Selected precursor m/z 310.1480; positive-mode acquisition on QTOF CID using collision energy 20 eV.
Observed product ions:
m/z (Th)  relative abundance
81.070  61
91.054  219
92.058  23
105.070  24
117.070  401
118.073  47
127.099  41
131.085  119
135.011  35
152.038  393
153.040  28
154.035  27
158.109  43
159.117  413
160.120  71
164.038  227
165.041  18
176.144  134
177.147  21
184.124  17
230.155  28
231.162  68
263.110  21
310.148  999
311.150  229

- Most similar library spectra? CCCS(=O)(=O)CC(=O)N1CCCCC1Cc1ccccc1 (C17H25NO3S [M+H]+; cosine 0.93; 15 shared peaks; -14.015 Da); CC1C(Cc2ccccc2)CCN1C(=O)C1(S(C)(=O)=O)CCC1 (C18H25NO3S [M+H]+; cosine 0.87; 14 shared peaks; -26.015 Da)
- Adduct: [M+H]+
- What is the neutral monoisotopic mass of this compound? 309.1399
- Neutral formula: C16H23NO3S
- Assign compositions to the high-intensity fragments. 164.038 C5H10NO3S+; 159.117 C12H15+; 152.038 C4H10NO3S+; 117.070 C9H9+; 91.054 C7H7+
- Hallmark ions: 91.054 = benzyl/tropylium
- List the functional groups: amide, sulfone, benzene ring, pyrrolidine
- Compound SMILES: CC(C(=O)N1CCCC1CCc1ccccc1)S(C)(=O)=O
